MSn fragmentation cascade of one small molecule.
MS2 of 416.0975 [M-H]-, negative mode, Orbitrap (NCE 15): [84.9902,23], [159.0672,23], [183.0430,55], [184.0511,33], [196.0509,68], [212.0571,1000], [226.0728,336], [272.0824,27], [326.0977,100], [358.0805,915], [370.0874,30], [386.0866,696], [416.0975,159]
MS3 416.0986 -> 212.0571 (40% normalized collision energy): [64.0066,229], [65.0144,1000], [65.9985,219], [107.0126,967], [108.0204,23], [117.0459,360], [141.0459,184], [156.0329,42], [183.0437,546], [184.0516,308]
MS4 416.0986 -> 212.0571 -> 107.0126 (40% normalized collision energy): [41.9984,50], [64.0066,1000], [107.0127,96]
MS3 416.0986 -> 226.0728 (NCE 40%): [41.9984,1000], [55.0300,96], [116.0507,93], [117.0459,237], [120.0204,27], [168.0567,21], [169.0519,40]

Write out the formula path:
C19H13F3N5O3- -(C9H7F3O2)-> C10H6N5O-
C19H13F3N5O3- -(C8H5F3O2)-> C11H8N5O-
Which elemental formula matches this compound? C19H14F3N5O3
Molecular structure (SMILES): n1(-c2ccccc2)nnc2c(=O)n(CC(O)c3ccc(OC(F)(F)F)cc3)cnc21
